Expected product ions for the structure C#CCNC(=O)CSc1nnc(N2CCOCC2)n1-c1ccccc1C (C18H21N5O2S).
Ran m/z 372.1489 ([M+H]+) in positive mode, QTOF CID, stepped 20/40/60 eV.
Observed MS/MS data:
	70.029(13.9) = C3H4NO+
	86.060(7.8) = C4H8NO+
	114.056(67.6)
	131.067(14.9)
	168.077(72.6)
	214.110(14.7)
	219.070(4.7) = C10H11N4S+
	243.124(10.3) = C13H15N4O+
	275.096(5.7) = C13H15N4OS+
	317.107(72.2) = C15H17N4O2S+
	319.105(5.6)
	372.150(100.0) = C18H22N5O2S+
